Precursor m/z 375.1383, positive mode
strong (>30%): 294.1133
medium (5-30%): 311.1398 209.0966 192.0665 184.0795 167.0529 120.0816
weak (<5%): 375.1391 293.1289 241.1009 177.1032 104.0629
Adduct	[M+H]+
Candidate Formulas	C19H22N2O4S (+2.7 ppm), C13H24F2N2O6S (-3.4 ppm), C13H23N6O3PS (+5.4 ppm), C12H19FN8O3S (+6.8 ppm), C13H27O10P (-8.4 ppm); 113 CHNOPSFCl formulas within 10 ppm
Formula	C19H22N2O4S
Fragments	311.1398 C18H19N2O3+, 294.1133 C18H16NO3+, 184.0795 C9H14NOS+, 167.0529 C9H11OS+, 120.0816 C8H10N+
Groups	amide; phenol; benzene ring
Smiles	c1cc(O)ccc1CC(=O)NCC(=O)NCc1ccc(CS(C)=O)cc1
Instrument	Bruker timsTOF Pro 2
Collision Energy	20 eV
Ccs	185.4
